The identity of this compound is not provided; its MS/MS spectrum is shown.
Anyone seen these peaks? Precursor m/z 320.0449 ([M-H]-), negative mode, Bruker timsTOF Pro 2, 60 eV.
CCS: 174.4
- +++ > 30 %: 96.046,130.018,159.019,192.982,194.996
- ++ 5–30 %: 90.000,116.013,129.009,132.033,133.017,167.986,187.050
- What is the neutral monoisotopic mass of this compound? 321.0516
- Major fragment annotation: 192.982 C8H2ClN2O2-, 167.986 C7H3ClNO2-, 129.009 C7HN2O-, 116.013 C7H2NO-, 96.046 C5H6NO-, 90.000 C5NO-
- Which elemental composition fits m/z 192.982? C8H2ClN2O2-
- Identify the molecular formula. C14H12ClN3O4
- Anyone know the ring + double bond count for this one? 10
- Structure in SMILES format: Cc1nc(C)c(C(=O)Nc2cc3c(cc2Cl)NC(=O)CO3)o1
